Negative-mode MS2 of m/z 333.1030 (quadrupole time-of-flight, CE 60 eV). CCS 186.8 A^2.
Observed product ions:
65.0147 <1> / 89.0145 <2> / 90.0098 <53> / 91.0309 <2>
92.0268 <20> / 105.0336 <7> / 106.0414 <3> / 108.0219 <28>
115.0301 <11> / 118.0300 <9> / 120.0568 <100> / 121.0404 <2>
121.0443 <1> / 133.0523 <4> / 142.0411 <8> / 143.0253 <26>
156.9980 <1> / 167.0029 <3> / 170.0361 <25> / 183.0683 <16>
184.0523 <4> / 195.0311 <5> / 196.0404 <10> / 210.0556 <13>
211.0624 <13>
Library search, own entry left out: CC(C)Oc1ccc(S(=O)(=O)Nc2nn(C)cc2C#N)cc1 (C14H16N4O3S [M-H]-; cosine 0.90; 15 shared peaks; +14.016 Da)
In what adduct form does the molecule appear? [M-H]-
Assigned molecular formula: C15H18N4O3S
Key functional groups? nitrile; sulfonamide; benzene ring; pyrazole
Enter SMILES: Cc1c(C#N)c(NS(=O)(=O)c2ccc(OC(C)C)cc2)nn1C
What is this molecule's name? N-(4-cyano-1,5-dimethyl-1H-pyrazol-3-yl)-4-(propan-2-yloxy)benzene-1-sulfonamide
